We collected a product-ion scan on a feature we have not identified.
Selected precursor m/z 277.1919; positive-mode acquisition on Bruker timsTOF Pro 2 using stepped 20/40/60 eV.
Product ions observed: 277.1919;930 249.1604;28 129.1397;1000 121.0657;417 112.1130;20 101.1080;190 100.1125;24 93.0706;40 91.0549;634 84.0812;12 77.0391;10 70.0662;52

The [M+H]+ assignment implies a neutral mass of 277.1919 - 1.0073 = 276.1846 Da.
My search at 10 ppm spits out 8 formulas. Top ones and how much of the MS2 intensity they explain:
C9H24N8S +0.6 ppm, 56%
C16H24N2O2 +3.1 ppm, 100%
C11H25ClN6 +6.2 ppm, 72%
C9H21FN8O +8.6 ppm, 56%
Best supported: C16H24N2O2, mass error +3.1 ppm, RDBE 6.
Product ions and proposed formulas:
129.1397 C7H17N2+, loss of C9H8O2
121.0657 C8H9O+, loss of C8H16N2O
101.1080 C5H13N2+, loss of C11H12O2
93.0706 C7H9+, loss of C9H16N2O2
91.0549 C7H7+, loss of C9H18N2O2; benzyl/tropylium
70.0662 C4H8N+, loss of C12H17NO2; pyrrolinium (proline/pyrrolidine immonium)
Parts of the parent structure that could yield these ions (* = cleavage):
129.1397 *N(CCC)C1CCNC1
121.0657 *Cc1ccccc1OC
101.1080 *CN(*)C1CCNC1
93.0706 *Cc1ccccc1*
Correct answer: CCCN(C(=O)Cc1ccccc1OC)C1CCNC1 with formula C16H24N2O2
